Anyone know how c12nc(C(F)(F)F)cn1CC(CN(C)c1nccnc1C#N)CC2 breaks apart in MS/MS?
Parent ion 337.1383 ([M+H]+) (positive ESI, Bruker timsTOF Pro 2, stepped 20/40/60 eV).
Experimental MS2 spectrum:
Ion m/z, Rel. Int., assignment
337.139, 100, C15H16F3N6+
147.067, 70, C7H7N4+
106.040, 14, C5H4N3+
183.073, 11, C9H9F2N2+
203.079, 11, C9H10F3N2+
317.132, 8, C15H15F2N6+
132.043, 7, C6H4N4+
79.029, 7, C4H3N2+
